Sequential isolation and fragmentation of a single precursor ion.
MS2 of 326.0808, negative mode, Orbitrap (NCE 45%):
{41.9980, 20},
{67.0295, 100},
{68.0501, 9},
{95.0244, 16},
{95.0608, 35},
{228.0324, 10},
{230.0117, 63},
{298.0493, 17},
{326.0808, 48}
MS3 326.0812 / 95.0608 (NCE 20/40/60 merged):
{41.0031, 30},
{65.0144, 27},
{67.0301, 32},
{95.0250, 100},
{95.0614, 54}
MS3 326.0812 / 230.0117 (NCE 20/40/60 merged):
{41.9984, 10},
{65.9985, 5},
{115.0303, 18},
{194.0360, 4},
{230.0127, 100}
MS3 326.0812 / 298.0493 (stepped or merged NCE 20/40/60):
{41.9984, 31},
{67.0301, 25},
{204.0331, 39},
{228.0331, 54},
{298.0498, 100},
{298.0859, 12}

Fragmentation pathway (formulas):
C16H13ClN5O-, minus C11H6ClN3O gives C5H7N2-
C16H13ClN5O-, minus C5H8N2 gives C11H5ClN3O-
C16H13ClN5O-, minus C2H4 gives C14H9ClN5O-
Which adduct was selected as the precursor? [M-H]-
Molecular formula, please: C16H14ClN5O
Proposed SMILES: CCn1ccc(C(=O)Nc2cnc(-c3cccc(Cl)c3)nc2)n1
